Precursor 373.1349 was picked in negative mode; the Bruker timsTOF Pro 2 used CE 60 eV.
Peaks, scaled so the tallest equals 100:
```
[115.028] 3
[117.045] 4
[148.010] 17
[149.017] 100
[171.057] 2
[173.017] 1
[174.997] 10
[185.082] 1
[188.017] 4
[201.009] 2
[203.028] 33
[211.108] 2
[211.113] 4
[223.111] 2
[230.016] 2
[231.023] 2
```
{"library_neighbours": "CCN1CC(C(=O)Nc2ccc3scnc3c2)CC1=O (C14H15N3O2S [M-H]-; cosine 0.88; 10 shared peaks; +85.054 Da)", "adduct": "[M-H]-", "neutral_mass": "374.1413", "candidate_formulas": "C17H30Cl2F2S (+2.3 ppm), C18H22N4O3S (+2.4 ppm), C20H20F2N2O3 (-5.4 ppm), C15H24Cl2N6O (+8.9 ppm); 102 CHNOPSFCl formulas within 10 ppm", "formula": "C18H22N4O3S", "groups": "amide, lactam, tertiary amine, benzene ring, morpholine, thiazole", "smiles": "c12ccc(NC(=O)C3CC(=O)N(CCN4CCOCC4)C3)cc1ncs2"}
